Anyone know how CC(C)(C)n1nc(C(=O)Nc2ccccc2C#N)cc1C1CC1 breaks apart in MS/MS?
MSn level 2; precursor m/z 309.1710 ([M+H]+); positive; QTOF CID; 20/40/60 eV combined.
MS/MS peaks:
m/e,Abund,label
77.0386,16,C6H5+
135.0557,100,C7H7N2O+
191.1183,4,C11H15N2O+
253.1086,12,C14H13N4O+
CCS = 179.0
